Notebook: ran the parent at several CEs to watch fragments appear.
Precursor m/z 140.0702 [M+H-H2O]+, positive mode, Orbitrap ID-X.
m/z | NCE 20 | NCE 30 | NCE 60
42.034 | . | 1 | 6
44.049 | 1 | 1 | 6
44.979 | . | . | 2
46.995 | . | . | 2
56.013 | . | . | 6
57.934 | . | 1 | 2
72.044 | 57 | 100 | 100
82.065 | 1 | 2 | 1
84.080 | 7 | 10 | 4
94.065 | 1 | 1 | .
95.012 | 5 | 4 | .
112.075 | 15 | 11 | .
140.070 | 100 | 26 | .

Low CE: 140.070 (C7H10NO2+) most intense. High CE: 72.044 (C3H6NO+) most intense.
FRAGMENTS: 112.075 C6H10NO+; 72.044 C3H6NO+
FORMULA: C7H11NO3
SMILES: CN(C)C(=O)C1CC1C(=O)O
